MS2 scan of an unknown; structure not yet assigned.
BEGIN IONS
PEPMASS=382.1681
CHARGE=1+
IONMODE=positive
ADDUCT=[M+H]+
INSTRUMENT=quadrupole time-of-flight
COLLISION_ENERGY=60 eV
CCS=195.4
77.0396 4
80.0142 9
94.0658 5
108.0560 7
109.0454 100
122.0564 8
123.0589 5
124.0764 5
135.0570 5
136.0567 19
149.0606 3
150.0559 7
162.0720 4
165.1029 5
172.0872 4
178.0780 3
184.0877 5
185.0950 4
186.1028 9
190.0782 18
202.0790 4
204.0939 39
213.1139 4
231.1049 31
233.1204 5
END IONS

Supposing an [M+H]+ ion, M works out to 382.1681 - 1.0073 = 381.1608 Da.
Elemental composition C20H20FN5O2 (+1.9 ppm, RDBE 13), picked from 80 formulas within 10 ppm.
Major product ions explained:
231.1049 C12H12FN4+, loss of C8H9NO2
204.0939 C11H11FN3+, loss of C9H10N2O2
190.0782 C10H9FN3+, loss of C10H12N2O2
186.1028 C11H12N3+, loss of C9H9FN2O2
150.0559 C8H8NO2+, loss of C12H13FN4
109.0454 C7H6F+, loss of C13H15N5O2; fluorobenzyl
108.0560 C5H6N3+, loss of C15H15FN2O2
Here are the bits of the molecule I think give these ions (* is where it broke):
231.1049 *N1CCn2c(Cc3ccccc3F)nnc2C1
150.0559 *C(=O)c1onc2c1CCCC2
109.0454 *Cc1ccccc1F
Identified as O=C(c1onc2c1CCCC2)N1CCn2c(Cc3ccccc3F)nnc2C1 (molecular formula C20H20FN5O2).
